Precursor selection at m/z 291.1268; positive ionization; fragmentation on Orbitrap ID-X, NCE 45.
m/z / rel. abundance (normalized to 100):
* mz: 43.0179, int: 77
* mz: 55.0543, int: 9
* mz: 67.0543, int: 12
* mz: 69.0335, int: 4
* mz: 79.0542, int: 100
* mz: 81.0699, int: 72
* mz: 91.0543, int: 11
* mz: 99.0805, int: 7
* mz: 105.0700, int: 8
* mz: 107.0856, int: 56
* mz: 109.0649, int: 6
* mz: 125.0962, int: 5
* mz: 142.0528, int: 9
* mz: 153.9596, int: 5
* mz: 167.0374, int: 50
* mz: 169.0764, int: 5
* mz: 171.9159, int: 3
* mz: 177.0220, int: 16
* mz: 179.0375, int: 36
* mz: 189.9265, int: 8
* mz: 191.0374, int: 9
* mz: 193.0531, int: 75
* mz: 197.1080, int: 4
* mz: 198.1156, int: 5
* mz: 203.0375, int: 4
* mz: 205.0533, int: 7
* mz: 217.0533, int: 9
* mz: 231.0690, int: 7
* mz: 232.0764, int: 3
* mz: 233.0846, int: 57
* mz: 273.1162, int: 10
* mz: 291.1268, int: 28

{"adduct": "[M+H]+", "formula": "C16H19ClN2O", "smiles": "C(#N)c1ccc(N2C3CCC2CC(C)(O)C3)c(C)c1Cl"}
